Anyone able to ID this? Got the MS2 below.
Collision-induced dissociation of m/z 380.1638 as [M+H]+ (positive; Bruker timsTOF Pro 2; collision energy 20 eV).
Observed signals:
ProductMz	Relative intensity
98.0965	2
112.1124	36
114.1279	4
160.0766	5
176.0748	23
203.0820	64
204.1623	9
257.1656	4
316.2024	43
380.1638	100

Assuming [M+H]+, subtracting the adduct gives 380.1638 - 1.0073 = 379.1565 Da for the neutral.
My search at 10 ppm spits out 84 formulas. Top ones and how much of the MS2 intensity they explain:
C18H25N3O4S -0.1 ppm, 100%
C10H27ClFN7O3S -0.9 ppm, 97%
C14H29F3NO3PS +1.9 ppm, 95%
We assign C18H25N3O4S, which fits the MS/MS peaks best (-0.1 ppm; RDBE = 8).
Working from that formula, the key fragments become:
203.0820 C11H11N2O2+, loss of C7H15NO2S
176.0748 C7H14NO2S+, loss of C11H12N2O2
160.0766 C10H10NO+, loss of C8H16N2O3S
114.1279 C7H16N+, loss of C11H10N2O4S
112.1124 C7H14N+, loss of C11H12N2O4S
Fragment-to-structure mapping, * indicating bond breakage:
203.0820 *Nc1ccc(C2CC(=O)NC(=O)C2)cc1
176.0748 *S(=O)(=O)N1CC(C)CC(C)C1
114.1279 *N1CC(C)CC(C)C1
112.1124 *N1CC(C)CC(C)C1
Best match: CC1CC(C)CN(S(=O)(=O)Nc2ccc(C3CC(=O)NC(=O)C3)cc2)C1 [C18H25N3O4S]
